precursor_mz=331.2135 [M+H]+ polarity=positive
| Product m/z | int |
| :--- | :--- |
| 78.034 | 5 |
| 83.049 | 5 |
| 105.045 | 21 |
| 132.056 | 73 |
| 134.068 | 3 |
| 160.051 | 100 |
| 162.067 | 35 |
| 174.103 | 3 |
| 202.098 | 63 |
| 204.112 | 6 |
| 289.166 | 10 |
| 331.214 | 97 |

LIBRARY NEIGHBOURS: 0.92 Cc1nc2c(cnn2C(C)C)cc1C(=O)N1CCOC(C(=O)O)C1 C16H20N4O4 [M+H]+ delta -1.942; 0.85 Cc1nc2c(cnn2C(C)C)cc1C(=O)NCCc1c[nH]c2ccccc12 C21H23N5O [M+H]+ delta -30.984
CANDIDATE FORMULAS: C13H29F3N4S (-0.8 ppm), C18H26N4O2 (+2.0 ppm), C12H28F2N4O4 (-5.0 ppm), C13H26F4N4O (+5.9 ppm), C15H27F5N2 (-9.7 ppm); 19 CHNOPSFCl formulas within 10 ppm
FORMULA: C18H26N4O2
FRAGMENTS: 289.166 C15H21N4O2+; 202.098 C11H12N3O+; 162.067 C8H8N3O+; 160.051 C8H6N3O+; 132.056 C7H6N3+
RDBE: 8
SMILES: CCN(CC1CCOC1)C(=O)c1cc2cnn(C(C)C)c2nc1C
INSTRUMENT: Bruker timsTOF Pro 2
COLLISION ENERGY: 20/40/60 eV combined
CCS: 180.8
